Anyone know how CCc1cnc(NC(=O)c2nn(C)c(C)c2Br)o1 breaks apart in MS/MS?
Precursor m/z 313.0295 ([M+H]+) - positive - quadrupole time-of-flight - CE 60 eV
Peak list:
-----
200.966,100
131.945,37
105.929,4
104.934,11
94.052,11
93.045,16
-----
